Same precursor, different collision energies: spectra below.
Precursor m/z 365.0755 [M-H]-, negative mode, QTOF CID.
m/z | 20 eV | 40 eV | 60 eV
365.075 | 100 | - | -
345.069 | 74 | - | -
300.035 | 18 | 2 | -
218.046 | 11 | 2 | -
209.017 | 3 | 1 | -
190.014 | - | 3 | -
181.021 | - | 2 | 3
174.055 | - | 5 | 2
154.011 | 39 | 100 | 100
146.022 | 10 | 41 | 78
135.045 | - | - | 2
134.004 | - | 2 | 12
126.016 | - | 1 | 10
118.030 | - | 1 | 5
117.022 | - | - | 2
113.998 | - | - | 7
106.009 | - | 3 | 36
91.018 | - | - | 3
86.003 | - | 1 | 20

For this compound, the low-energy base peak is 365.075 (C17H12F3N2O4-) and the high-energy base peak is 154.011 (C7H2F2NO-).
1. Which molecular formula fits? C17H13F3N2O4
2. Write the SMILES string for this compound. O=C(CNC(=O)c1cccc2c1OCCO2)Nc1ccc(F)c(F)c1F
